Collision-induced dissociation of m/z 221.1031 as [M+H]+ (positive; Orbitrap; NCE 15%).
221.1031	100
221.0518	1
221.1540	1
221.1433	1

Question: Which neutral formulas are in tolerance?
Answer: C10H12N4O2 (-0.9 ppm), C10H20OS2 (+1.2 ppm), C5H13ClN8 (+3.0 ppm), C5H12F4N4O (+5.0 ppm)
Question: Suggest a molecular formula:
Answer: C10H12N4O2
